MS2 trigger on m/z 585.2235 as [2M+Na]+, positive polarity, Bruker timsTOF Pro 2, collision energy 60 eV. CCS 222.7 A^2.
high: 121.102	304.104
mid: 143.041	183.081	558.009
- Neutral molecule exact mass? 281.1164
- Formula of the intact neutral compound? C16H15N3O2
- Proposed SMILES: Cc1ocnc1-c1noc(CC2CC2c2ccccc2)n1
- What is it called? 3-(5-methyl-1,3-oxazol-4-yl)-5-{[(1S,2R)-2-phenylcyclopropyl]methyl}-1,2,4-oxadiazole
